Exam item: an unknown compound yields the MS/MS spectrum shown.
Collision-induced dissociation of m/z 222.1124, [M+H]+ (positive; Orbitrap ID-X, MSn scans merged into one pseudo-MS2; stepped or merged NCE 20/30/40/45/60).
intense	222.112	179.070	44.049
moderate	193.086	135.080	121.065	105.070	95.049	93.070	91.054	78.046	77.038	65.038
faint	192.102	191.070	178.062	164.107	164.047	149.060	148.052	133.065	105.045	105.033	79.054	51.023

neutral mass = 221.1052
precursor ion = C12H16NO3+
fragments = 193.086 C11H13O3+, 179.070 C10H11O3+, 95.049 C6H7O+, 93.070 C7H9+, 91.054 C7H7+, 78.046 C6H6+, 77.038 C6H5+, 44.049 C2H6N+
diagnostic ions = 91.054 = benzyl/tropylium; 77.038 = phenyl
formula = C12H15NO3
rdbe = 6
class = Organoheterocyclic compounds / Tetrahydroisoquinolines
np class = Alkaloids; Tyrosine alkaloids; Amarylidaceae alkaloids
groups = methoxy, tertiary amine, benzene ring
smiles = c1c2c(c(OC)c3c1OCO3)CN(C)CC2
name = Hydrocotarnine
reported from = Corydalis ophiocarpa, Corydalis ochotensis, Corydalis heterocarpa
